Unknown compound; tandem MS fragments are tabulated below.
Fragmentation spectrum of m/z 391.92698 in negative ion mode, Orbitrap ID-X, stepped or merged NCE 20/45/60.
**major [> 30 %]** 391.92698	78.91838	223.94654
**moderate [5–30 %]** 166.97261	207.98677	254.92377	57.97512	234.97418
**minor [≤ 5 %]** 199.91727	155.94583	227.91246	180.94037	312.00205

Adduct [M-H]- -> M = 391.92698 + 1.0073 = 392.9343 Da
Allowing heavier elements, C15H9BrClN3OS fits at +1.1 ppm (RDBE 12).
My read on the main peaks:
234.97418 C10H4ClN2OS-, loss of C5H4BrN
155.94583 C5H3BrN-, loss of C10H5ClN2OS
78.91838 Br-, loss of C15H8ClN3OS; bromide
Putative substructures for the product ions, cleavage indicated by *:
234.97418 *C(=O)Nc1nc(-c2ccc(Cl)cc2)cs1
155.94583 *c1cncc(Br)c1
Final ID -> O=C(Nc1nc(-c2ccc(Cl)cc2)cs1)c1cncc(Br)c1 | C15H9BrClN3OS
